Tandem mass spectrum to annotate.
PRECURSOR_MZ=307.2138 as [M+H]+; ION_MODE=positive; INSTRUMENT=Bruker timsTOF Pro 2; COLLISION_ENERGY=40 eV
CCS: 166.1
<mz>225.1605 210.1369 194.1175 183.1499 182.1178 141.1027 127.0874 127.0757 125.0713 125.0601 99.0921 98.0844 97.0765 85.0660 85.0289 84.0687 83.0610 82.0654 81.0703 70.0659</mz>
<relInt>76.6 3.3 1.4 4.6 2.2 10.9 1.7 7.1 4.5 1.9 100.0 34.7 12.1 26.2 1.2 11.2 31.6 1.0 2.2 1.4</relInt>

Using [M+H]+, the arithmetic 307.2138 - 1.0073 gives 306.2065 Da for M.
11 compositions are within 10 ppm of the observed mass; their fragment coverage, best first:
C16H26N4O2 +3.1 ppm, 91%
C13H27FN4O3 -0.6 ppm, 65%
C14H31N2O3P -2.3 ppm, 65%
C13H30N4O2S -7.9 ppm, 65%
C16H26N4O2 (+3.1 ppm, RDBE 6) gives the best fit to the product ions.
Interpreting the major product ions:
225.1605 C12H21N2O2+, loss of C4H6N2
99.0921 C5H11N2+, loss of C11H16N2O2
98.0844 C5H10N2+, loss of C11H17N2O2
97.0765 C5H9N2+, loss of C11H18N2O2
85.0660 C5H9O+, loss of C11H18N4O
84.0687 C4H8N2+, loss of C12H19N2O2
83.0610 C4H7N2+, loss of C12H20N2O2
The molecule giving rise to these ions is CN1CCN(C(=O)CC2CCCCO2)CC1c1nccn1C (C16H26N4O2).
